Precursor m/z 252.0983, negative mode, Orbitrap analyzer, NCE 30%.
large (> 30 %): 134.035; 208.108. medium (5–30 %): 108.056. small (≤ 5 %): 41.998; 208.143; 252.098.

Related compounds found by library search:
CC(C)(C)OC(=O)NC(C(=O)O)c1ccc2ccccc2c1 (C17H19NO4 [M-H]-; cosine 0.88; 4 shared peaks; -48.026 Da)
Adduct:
[M-H]-
Which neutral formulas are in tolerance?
C6H16ClN7O2 (+0.7 ppm), C11H15N3O4 (-2.7 ppm), C11H18ClF2NO (+4.3 ppm), C11H21ClFNS (-4.5 ppm), C10H18F2NO2P (+5.0 ppm); 7 CHNOPSFCl formulas within 5 ppm
What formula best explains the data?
C11H15N3O4
Total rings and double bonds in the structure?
6
Structure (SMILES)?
Cc1nc(NC(=O)OC(C)(C)C)ncc1C(=O)O
